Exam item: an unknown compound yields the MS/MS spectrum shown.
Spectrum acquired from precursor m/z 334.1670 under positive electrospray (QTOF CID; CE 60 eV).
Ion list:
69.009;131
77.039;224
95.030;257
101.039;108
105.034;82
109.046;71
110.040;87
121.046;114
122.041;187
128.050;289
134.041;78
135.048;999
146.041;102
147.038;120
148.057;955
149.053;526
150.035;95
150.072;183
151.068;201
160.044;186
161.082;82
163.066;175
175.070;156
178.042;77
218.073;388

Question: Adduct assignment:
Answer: [M+H]+
Question: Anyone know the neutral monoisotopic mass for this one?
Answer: 333.1601
Question: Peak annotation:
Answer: 218.073 C11H9FN3O+, 175.070 C10H8FN2+, 160.044 C9H5FN2+, 146.041 C9H5FN+, 109.046 C7H6F+, 95.030 C6H4F+, 77.039 C6H5+, 69.009 C2HN2O+
Question: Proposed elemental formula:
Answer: C16H20FN5O2
Question: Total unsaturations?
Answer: 9
Question: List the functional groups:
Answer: amide; urea; benzene ring; pyrazole; aryl fluoride
Question: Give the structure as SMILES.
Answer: N(CCC)C(=O)CNC(=O)Nc1cc(C)n(-c2cccc(F)c2)n1
